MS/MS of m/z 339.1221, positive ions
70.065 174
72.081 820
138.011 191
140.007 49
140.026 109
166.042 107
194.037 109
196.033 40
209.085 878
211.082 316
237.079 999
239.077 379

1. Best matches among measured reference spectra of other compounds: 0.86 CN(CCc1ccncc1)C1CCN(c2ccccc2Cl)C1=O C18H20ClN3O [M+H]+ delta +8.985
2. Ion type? [M+H]+
3. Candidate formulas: C15H19ClN4O3 (+0.8 ppm), C15H18F4O4 (+2.1 ppm), C11H12F2N10O (-4.5 ppm), C24H18S (+5.6 ppm); 76 CHNOPSFCl formulas within 10 ppm
4. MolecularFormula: C15H19ClN4O3
5. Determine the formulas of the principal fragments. 237.079 C12H14ClN2O+; 209.085 C11H14ClN2+; 72.081 C4H10N+
6. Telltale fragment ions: 70.065 = pyrrolinium (proline/pyrrolidine immonium)
7. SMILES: CNC(=O)NC(=O)CN(C)C1CCN(c2ccccc2Cl)C1=O
8. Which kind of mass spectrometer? Bruker timsTOF Pro 2
9. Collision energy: 40 eV
10. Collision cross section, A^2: 175.2
